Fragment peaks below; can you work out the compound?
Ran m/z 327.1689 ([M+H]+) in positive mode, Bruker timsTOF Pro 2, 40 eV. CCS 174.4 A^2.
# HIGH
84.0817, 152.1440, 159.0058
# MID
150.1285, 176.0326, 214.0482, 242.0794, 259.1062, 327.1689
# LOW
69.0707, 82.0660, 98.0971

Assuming [M+H]+, what neutral mass results? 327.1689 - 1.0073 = 326.1616 Da.
Taking C17H21F3N2O from the 39 candidates at 10 ppm (+3.1 ppm error, RDBE 7).
Peak-by-peak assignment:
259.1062 C12H14F3N2O+, loss of C5H8
242.0794 C12H11F3NO+, loss of C5H11N
214.0482 C10H7F3NO+, loss of C7H15N
176.0326 C7H5F3NO+, loss of C10H17N
159.0058 C7H2F3O+, loss of C10H20N2
152.1440 C10H18N+, loss of C7H4F3NO
84.0817 C5H10N+, loss of C12H12F3NO; tetrahydropyridinium (piperidine type)
Substructures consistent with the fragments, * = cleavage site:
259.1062 *N1CCC(NC(=O)c2ccc(F)c(F)c2F)CC1
242.0794 *CCC(CC*)NC(=O)c1ccc(F)c(F)c1F
176.0326 *NC(=O)c1ccc(F)c(F)c1F
159.0058 *C(=O)c1ccc(F)c(F)c1F
Compound: O=C(NC1CCN(C2CCCC2)CC1)c1ccc(F)c(F)c1F; Formula: C17H21F3N2O
